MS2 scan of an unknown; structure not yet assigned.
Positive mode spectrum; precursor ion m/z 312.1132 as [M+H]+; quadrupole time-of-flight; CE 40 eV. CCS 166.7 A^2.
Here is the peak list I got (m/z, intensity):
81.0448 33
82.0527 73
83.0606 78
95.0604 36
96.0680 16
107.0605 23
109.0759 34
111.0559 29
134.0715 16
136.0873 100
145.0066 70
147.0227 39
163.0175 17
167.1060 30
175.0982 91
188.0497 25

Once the [M+H]+ adduct is accounted for, M = 312.1132 - 1.0073 = 311.1059 Da.
Within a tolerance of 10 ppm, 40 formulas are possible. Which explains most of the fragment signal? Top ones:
C12H14F5N3O +0.7 ppm, 100%
C12H17N5O3S +2.3 ppm, 100%
C10H22N3O4PS -3.0 ppm, 98%
C8H16F2N7O2P -3.8 ppm, 98%
C10H19FN3O5P +4.1 ppm, 98%
Coverage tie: C12H17N5O3S and C12H14F5N3O. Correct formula C12H17N5O3S, mass error +2.3 ppm, RDBE 7.
Interpreting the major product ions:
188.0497 C6H10N3O2S+, loss of C6H8N2O
145.0066 C4H5N2O2S+, loss of C8H13N3O
136.0873 C7H10N3+, loss of C5H8N2O3S
111.0559 C5H7N2O+, loss of C7H11N3O2S
109.0759 C6H9N2+, loss of C6H9N3O3S
95.0604 C5H7N2+, loss of C7H11N3O3S
83.0606 C4H7N2+, loss of C8H11N3O3S
82.0527 C4H6N2+, loss of C8H12N3O3S
81.0448 C4H5N2+, loss of C8H13N3O3S
Structure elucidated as Cn1cnc(S(=O)(=O)N2CCOC(c3cnn(C)c3)C2)c1; its formula is C12H17N5O3S.
